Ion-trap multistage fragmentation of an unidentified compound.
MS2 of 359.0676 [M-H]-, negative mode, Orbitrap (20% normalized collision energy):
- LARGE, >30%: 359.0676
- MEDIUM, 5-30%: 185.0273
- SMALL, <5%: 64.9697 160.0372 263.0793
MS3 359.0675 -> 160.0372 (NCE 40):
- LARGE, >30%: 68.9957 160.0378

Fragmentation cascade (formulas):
C15H14F3N2O3S- -(C8H9NO3S)-> C7H5F3N-
{"formula": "C15H15F3N2O3S", "smiles": "COCc1ccccc1S(=O)(=O)NCc1cccc(C(F)(F)F)n1"}
